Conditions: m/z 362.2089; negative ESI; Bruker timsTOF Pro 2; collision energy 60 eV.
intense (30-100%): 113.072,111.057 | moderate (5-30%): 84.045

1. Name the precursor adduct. [M+HCOO]-
2. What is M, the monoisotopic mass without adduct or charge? 317.2103
3. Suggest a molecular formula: C18H27N3O2
4. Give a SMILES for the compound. CCC(CC)C(NC(=O)NCC1CCC(=O)N1)c1ccccc1
5. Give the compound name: 1-(2-ethyl-1-phenylbutyl)-3-[(5-oxopyrrolidin-2-yl)methyl]urea
